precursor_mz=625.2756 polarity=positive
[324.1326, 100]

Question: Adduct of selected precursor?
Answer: [2M+Na]+
Question: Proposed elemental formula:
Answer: C16H19N3O3
Question: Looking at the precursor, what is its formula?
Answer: C32H38N6NaO6+
Question: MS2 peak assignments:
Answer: 324.1326 C16H19N3NaO3+
Question: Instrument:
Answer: Bruker timsTOF Pro 2
Question: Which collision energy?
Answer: 20 eV
Question: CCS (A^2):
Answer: 236.0
